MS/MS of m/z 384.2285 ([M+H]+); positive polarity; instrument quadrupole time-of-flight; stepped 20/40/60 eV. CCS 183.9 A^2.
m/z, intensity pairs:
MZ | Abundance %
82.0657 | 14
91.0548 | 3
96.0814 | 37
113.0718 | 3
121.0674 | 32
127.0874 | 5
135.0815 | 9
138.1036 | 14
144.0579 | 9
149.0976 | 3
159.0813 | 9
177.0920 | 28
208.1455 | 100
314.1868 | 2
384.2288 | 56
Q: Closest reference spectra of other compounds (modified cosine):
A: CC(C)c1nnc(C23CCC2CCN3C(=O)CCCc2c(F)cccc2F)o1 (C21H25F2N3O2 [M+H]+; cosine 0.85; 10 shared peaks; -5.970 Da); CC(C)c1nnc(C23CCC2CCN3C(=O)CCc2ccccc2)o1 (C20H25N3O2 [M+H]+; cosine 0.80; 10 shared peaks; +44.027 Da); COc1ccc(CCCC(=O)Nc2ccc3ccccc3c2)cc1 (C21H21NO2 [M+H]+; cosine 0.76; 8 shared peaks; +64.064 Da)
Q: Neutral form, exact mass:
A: 383.2209
Q: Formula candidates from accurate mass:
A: C22H29N3O3 (+0.9 ppm), C15H35ClN5O2P (-1.2 ppm), C17H35F2N3S2 (-7.4 ppm), C19H30F5NO (-9.2 ppm); 47 CHNOPSFCl formulas within 10 ppm
Q: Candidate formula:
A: C22H29N3O3
Q: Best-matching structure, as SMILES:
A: COc1ccc(CCCC(=O)N2CCC3CCC32c2nnc(C(C)C)o2)cc1
